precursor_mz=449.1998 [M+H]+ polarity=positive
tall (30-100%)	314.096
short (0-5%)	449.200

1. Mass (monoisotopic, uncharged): 448.1933
2. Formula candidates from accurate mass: C21H34Cl2F4O (+0.5 ppm), C15H26F2N10O2S (-0.8 ppm), C25H28N4O2S (-1.7 ppm), C16H35F2N4O2PS2 (+4.0 ppm), C17H29FN6O5S (+4.7 ppm); 97 CHNOPSFCl formulas within 5 ppm
3. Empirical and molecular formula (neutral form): C25H28N4O2S
4. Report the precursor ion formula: C25H29N4O2S+
5. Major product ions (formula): 314.096 C16H16N3O2S+
6. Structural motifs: amide; thioether; benzene ring; pyridine; pyrimidine
7. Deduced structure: Cc1cc(C)c(NC(=O)CSc2nc(=O)n(Cc3ccncc3)c3c2CCCC3)c(C)c1
8. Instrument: Orbitrap ID-X
9. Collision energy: 15% (normalized)
